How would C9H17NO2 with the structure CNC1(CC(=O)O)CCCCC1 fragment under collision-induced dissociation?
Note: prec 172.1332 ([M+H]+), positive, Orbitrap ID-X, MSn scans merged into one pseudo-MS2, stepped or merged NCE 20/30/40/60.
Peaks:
strong (>30%): 172.133 [C9H18NO2+] 81.070 [C6H9+] 95.085 [C7H11+]
medium (5-30%): 79.054 [C6H7+] 67.054 [C5H7+] 112.112 [C7H14N+] 123.080 [C8H11O+] 55.054 [C4H7+]
